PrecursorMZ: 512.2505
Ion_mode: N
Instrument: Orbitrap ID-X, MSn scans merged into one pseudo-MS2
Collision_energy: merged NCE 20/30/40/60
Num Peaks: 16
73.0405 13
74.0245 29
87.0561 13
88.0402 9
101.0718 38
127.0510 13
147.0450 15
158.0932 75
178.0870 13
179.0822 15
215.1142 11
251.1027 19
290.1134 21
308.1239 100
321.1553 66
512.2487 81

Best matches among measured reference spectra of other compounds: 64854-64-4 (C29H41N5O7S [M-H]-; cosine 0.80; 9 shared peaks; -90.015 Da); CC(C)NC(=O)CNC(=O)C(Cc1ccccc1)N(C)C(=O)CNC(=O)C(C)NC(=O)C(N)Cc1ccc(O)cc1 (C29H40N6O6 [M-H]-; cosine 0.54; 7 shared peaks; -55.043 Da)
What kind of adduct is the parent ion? [M-H]-
What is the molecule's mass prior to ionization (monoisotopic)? 513.2587
Possible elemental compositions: C24H37F2N5O3S (-1.4 ppm), C24H43ClF2NO4P (-1.7 ppm), C26H35N5O6 (-1.9 ppm), C19H41ClN7O5P (-3.4 ppm); 97 CHNOPSFCl formulas within 5 ppm
Elemental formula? C26H35N5O6
Assign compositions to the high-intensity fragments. 321.1553 C15H21N4O4-; 290.1134 C14H16N3O4-; 158.0932 C6H12N3O2-; 147.0450 C9H7O2-; 101.0718 C4H9N2O-
Putative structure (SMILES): CC(NC(=O)C(N)Cc1ccc(O)cc1)C(=O)NCC(=O)N(C)C(Cc1ccccc1)C(=O)NCCO
Proposed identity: DAMGO
